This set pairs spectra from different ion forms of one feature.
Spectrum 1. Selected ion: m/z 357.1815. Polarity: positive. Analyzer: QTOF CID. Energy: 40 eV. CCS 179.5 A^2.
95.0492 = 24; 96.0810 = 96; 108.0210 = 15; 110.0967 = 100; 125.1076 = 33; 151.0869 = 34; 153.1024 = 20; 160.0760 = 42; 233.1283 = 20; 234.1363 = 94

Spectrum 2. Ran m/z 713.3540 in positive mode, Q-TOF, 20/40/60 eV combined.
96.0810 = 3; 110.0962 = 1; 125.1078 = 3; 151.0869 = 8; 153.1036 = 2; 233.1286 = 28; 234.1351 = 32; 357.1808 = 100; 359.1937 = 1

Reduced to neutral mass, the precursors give 356.1742 from 357.1815 as [M+H]+; 356.1734 from 713.3540 as [2M+H]+.
- Write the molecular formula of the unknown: C20H24N2O4
- Which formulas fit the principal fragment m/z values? from the [2M+H]+ precursor, 357.1808 C20H25N2O4+, 233.1286 C13H17N2O2+, 151.0869 C8H11N2O+
- Elucidated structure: COc1ccccc1OCc1ccc(C(=O)N2CC3CCN(C)C3C2)o1
- Which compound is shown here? rac-(3aR,6aR)-5-{5-[(2-methoxyphenoxy)methyl]furan-2-carbonyl}-1-methyl-octahydropyrrolo[3,4-b]pyrrole
